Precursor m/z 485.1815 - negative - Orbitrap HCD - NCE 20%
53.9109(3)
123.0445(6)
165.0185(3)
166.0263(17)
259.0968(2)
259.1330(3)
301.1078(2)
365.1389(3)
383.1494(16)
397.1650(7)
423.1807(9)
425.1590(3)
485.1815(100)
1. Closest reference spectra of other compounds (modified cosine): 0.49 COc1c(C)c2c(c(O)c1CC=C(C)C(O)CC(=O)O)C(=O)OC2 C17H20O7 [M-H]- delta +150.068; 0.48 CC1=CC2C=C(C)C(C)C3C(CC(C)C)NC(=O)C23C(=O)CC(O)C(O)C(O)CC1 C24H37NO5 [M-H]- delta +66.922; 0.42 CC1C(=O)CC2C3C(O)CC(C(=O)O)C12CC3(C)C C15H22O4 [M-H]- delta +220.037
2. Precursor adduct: [M-H]-
3. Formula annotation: C26H30O9
4. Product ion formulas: 423.1807 C25H27O6-, 383.1494 C22H23O6-, 166.0263 C8H6O4-
5. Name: Rutaevin
6. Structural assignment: CC1(C)OC2CC(=O)OCC23C1C(=O)C(O)C1(C)C3CCC2(C)C(c3ccoc3)OC(=O)C3OC321
7. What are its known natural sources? Tetradium glabrifolium, Tetradium ruticarpum, Fagaropsis glabra, Fagaropsis angolensis and others
